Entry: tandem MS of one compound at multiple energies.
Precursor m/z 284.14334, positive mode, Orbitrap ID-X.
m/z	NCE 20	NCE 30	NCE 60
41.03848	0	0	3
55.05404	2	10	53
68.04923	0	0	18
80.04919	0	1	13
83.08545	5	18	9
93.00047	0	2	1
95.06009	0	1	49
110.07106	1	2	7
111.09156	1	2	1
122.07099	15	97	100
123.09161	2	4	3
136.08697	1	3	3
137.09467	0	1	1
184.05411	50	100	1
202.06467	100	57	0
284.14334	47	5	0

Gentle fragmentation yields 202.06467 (C7H12N3O2S+) as the main ion, while stronger fragmentation makes 122.07099 (C6H8N3+) the main ion.
- What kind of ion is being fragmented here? [M+H]+
- Which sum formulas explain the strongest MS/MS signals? 202.06467 C7H12N3O2S+; 184.05411 C7H10N3OS+; 122.07099 C6H8N3+; 83.08545 C6H11+; 55.05404 C4H7+
- Best-fit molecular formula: C13H21N3O2S
- Connectivity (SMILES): O=S(=O)(CCn1cc(C2CC2)nn1)C1CCCCC1
